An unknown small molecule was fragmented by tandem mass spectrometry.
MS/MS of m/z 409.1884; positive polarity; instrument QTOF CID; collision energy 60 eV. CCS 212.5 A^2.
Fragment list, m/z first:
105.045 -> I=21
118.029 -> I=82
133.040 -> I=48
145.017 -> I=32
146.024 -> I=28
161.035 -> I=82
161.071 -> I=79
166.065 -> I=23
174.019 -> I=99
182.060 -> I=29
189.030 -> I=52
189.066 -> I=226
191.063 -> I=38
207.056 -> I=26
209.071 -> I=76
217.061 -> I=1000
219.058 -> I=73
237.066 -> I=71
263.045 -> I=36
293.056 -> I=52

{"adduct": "[M+H]+", "formula": "C22H24N4O4", "smiles": "O=c1c2ccc(C(=O)Nc3cccc(C(=O)N(CC)CC)c3)cc2[nH]c(=O)n1CC"}
